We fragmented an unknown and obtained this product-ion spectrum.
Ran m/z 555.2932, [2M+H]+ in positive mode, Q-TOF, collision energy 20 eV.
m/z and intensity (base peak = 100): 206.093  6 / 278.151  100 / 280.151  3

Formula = C14H19N3O3
Name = [3-(3,3-dimethylmorpholine-4-carbonyl)phenyl]urea
Smiles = CC1(C)COCCN1C(=O)c1cccc(NC(N)=O)c1
